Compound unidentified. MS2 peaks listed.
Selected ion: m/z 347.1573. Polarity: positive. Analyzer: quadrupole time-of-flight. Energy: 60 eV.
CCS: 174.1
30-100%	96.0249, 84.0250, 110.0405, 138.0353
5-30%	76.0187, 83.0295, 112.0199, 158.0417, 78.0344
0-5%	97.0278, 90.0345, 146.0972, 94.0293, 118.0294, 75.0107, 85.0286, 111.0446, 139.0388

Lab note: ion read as [M+H]+, so M = 347.1573 - 1.0073 = 346.1500 Da.
Formula: C19H20F2N2O2, +2.1 ppm, RDBE 10 (one of 67 candidates at 10 ppm).
Taking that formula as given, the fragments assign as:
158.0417 C7H6F2NO+, loss of C12H15NO
138.0353 C7H5FNO+, loss of C12H16FNO
110.0405 C6H5FN+, loss of C13H16FNO2
78.0344 C5H4N+, loss of C14H17F2NO2
76.0187 C5H2N+, loss of C14H19F2NO2
75.0107 C5HN+, loss of C14H20F2NO2
The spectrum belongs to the C19H20F2N2O2 compound CC1(C)CCN(C(=O)c2ncccc2OCC(F)F)c2ccccc21.
